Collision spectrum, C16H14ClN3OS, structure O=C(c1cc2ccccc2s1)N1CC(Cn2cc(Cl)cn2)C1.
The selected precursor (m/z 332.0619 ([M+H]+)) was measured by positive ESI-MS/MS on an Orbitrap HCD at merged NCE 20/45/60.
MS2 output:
89.0386 <0.03>
103.0057 <0.03> <C3H4ClN2+>
115.0057 <0.08> <C4H4ClN2+>
133.0108 <0.06> <C8H5S+>
151.0212 <0.06>
155.0370 <0.03> <C7H8ClN2+>
161.0056 <1.00> <C9H5OS+>
173.0476 <0.24>
230.0635 <0.09> <C13H12NOS+>
332.0615 <0.84> <C16H15ClN3OS+>
